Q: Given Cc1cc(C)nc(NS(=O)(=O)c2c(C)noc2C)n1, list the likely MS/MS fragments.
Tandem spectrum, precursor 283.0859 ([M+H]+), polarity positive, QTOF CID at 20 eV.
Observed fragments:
strong (>30%): 186.0334 283.0855
medium (5-30%): 98.0600 188.0290
weak (<5%): 160.0053 117.9961 170.0383 122.0719
Ion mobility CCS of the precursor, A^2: 159.3
